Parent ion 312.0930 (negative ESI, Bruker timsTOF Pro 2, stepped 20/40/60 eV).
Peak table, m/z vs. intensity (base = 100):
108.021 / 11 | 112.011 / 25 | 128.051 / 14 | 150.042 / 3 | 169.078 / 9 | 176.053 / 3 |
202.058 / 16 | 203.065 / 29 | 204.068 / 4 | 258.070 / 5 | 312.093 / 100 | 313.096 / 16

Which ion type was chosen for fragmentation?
[M-H]-
Elemental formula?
C15H15N5OS
Structural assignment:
Cc1nc(NC(=O)Cn2ccnn2)sc1Cc1ccccc1
